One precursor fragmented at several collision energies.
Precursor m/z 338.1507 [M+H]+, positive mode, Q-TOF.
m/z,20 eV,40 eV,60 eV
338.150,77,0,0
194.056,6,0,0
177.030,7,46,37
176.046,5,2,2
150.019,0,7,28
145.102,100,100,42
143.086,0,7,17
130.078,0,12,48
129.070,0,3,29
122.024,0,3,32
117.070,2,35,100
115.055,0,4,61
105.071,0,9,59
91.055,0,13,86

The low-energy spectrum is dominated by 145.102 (C11H13+), the high-energy spectrum by 117.070 (C9H9+).
FRAGMENTS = 177.030 C8H5N2O3+; 145.102 C11H13+; 143.086 C11H11+; 130.078 C10H10+; 129.070 C10H9+; 117.070 C9H9+; 115.055 C9H7+; 105.071 C8H9+
FORMULA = C19H19N3O3
SMILES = Cc1oc2nc[nH]c(=O)c2c1C(=O)NCC1CCCc2ccccc21
